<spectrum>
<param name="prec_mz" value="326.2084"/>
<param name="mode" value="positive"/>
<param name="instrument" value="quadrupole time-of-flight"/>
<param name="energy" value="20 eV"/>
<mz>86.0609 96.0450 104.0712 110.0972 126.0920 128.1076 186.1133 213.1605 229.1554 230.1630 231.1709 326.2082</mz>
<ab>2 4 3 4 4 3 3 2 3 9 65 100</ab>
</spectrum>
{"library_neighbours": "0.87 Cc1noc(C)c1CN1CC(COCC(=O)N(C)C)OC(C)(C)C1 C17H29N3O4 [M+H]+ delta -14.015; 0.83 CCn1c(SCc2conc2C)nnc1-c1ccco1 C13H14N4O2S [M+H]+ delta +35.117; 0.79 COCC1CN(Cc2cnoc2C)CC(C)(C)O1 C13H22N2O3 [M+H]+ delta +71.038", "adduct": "[M+H]+", "candidate_formulas": "C16H27N3O4 (+3.0 ppm), C16H27F4NO (-5.4 ppm), C10H28N7O3P (+6.1 ppm), C16H28ClN5 (-6.8 ppm); 23 CHNOPSFCl formulas within 10 ppm", "formula": "C16H27N3O4", "precursor_ion": "C16H28N3O4+", "fragments": "231.1709 C11H23N2O3+, 128.1076 C7H14NO+, 126.0920 C7H12NO+, 110.0972 C7H12N+, 96.0450 C5H6NO+", "smiles": "C1(COCC(=O)N(C)C)CN(Cc2cnoc2C)CC(C)(C)O1"}
